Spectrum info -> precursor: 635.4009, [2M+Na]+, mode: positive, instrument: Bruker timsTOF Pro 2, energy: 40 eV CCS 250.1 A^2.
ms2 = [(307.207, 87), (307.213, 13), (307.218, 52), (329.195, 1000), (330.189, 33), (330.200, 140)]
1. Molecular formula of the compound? C16H26N4O2
2. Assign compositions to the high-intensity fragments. 329.195 C16H26N4NaO2+
3. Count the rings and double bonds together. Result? 6
